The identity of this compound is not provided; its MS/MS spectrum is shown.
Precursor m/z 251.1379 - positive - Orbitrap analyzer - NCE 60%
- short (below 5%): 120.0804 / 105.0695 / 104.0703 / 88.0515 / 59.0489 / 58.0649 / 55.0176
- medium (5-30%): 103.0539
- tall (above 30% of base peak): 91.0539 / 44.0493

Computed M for [M+H]+: 251.1379 - 1.0073 = 250.1306
Against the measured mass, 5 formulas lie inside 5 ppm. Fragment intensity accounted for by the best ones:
C7H19N6O2P -0.3 ppm, 74%
C8H19ClN6O -1.1 ppm, 62%
C11H20F2N2S -3.6 ppm, 60%
C13H18N2O3 -4.5 ppm, 100%
C13H18N2O3 (-4.5 ppm, RDBE 6) gives the best fit to the product ions.
Fragment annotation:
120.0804 C8H10N+, loss of C5H9NO3
104.0703 C4H10NO2+, loss of C9H9NO
103.0539 C8H7+, loss of C5H12N2O3
91.0539 C7H7+, loss of C6H12N2O3; benzyl/tropylium
44.0493 C2H6N+, loss of C11H13NO3
These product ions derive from COC(=O)C(C)NC(=O)C(CN)c1ccccc1, molecular formula C13H18N2O3.
